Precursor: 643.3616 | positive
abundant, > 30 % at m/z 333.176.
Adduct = [2M+Na]+
Formula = C17H24F2N2O
Instrument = Bruker timsTOF Pro 2
Collision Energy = 40 eV
Ccs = 250.0
